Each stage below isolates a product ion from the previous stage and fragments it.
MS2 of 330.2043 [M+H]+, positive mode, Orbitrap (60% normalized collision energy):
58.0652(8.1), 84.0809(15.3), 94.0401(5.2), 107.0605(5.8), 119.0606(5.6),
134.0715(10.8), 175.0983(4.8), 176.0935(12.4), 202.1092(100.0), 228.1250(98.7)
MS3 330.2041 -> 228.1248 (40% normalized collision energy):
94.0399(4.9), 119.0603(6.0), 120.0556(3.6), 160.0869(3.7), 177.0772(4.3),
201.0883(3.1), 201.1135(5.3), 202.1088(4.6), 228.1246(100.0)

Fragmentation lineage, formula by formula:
C16H24N7O+ -(C4H10N2O)-> C12H14N5+
{"formula": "C16H23N7O", "smiles": "Cc1cc(-n2cccn2)nc(N2CCN(C(C)(C)C(N)=O)CC2)n1"}
